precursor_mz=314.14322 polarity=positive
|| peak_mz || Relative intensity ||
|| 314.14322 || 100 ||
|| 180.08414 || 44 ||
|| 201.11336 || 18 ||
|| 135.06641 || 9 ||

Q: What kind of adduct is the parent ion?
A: [M+H]+
Q: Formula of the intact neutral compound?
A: C16H19N5S
Q: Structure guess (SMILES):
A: c1sc(C2CCCN(c3ncnc4[nH]ccc34)C2)nc1CC
Q: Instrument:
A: Orbitrap ID-X
Q: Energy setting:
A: NCE 20%
